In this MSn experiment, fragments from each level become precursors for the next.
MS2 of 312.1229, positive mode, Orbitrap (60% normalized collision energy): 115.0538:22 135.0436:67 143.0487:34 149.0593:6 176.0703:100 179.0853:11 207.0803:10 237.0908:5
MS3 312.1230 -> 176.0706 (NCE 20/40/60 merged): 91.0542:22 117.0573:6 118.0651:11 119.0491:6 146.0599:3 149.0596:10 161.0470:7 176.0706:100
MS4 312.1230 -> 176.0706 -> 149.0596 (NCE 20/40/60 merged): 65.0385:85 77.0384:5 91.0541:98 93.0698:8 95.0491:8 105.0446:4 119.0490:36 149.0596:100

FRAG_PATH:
C18H18NO4+ -(C8H8O2)-> C10H10NO2+ -(CHN)-> C9H9O2+
adduct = [M+H]+
formula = C18H17NO4
smiles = c1cc2c(cc1CC1NCCc3cc4c(cc31)OCO4)OCO2
